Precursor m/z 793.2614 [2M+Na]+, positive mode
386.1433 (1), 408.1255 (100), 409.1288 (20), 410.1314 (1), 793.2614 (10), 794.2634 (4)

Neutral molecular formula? C19H17F2N5O2. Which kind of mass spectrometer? Bruker timsTOF Pro 2. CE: 20 eV. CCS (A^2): 264.8.
